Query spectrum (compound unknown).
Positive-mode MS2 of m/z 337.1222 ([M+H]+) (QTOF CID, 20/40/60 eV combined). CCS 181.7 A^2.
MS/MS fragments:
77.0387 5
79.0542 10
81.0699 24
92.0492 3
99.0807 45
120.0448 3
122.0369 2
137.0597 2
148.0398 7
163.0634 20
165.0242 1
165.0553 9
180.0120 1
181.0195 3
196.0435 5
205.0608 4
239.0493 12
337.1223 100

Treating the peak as [M+H]+ leaves a neutral of 337.1222 - 1.0073 = 336.1149 Da.
We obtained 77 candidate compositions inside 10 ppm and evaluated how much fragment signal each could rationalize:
C15H18FN4O2P -0.6 ppm, 95%
C16H20N2O4S +1.6 ppm, 100%
C10H21N6O3PS +4.7 ppm, 97%
Highest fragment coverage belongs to C16H20N2O4S, which deviates by +1.6 ppm and has RDBE 8.
Fragment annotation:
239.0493 C10H11N2O3S+, loss of C6H10O
99.0807 C6H11O+, loss of C10H10N2O3S
81.0699 C6H9+, loss of C10H12N2O4S
79.0542 C6H7+, loss of C10H14N2O4S
77.0387 C6H5+, loss of C10H16N2O4S; phenyl
Which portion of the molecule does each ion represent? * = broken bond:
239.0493 *Sc1nnc(-c2ccc(OC)c(OC)c2)o1
99.0807 *CC1CCCCO1
The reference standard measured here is 2-(3,4-dimethoxyphenyl)-5-{[(oxan-2-yl)methyl]sulfanyl}-1,3,4-oxadiazole, C16H20N2O4S, COc1ccc(-c2nnc(SCC3CCCCO3)o2)cc1OC.
